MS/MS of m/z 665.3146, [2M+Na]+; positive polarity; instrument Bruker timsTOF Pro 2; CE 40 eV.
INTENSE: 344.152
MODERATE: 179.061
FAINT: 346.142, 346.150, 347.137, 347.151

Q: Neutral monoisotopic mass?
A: 321.1623
Q: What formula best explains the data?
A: C15H23N5OS
Q: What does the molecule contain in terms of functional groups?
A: urea; pyrazole; thiazole
Q: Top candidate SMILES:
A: CCn1nc(C)c(NC(=O)NCCc2nc(C)c(C)s2)c1C
